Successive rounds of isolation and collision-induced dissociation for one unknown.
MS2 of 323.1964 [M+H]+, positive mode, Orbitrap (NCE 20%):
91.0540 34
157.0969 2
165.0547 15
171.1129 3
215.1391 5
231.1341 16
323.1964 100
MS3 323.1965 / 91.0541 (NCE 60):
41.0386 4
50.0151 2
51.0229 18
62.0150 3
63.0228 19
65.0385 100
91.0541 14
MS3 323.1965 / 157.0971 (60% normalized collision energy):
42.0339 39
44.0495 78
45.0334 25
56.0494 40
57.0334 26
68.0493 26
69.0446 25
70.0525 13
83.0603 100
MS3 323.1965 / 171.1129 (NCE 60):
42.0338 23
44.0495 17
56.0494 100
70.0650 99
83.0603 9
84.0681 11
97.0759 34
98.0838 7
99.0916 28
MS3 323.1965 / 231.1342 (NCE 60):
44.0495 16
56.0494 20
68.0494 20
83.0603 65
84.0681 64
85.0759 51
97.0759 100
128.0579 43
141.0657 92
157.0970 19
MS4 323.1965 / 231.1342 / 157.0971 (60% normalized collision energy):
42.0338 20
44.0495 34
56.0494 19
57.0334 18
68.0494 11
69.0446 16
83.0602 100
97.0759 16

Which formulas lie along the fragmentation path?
C17H27N2O4+, minus C10H20N2O4 gives C7H7+
C17H27N2O4+, minus C10H14O2 gives C7H13N2O2+
C17H27N2O4+, minus C9H12O2 gives C8H15N2O2+
C17H27N2O4+, minus C7H8 gives C10H19N2O4+, minus C3H6O2 gives C7H13N2O2+
{"formula": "C17H26N2O4", "smiles": "CCOC(=O)N1CCN(CC(O)COCc2ccccc2)CC1"}
